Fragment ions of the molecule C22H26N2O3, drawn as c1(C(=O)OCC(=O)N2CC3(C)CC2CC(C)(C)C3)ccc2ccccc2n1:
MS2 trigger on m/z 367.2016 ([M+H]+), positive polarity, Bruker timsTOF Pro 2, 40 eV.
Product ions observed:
128.0500 100 C9H6N+
166.1597 52 C11H20N+
152.1441 11 C10H18N+
194.1546 9 C12H20NO+
96.0809 7 C6H10N+
156.0449 7 C10H6NO+
135.1174 6 C10H15+
107.0859 3 C8H11+
Ion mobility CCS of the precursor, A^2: 189.5
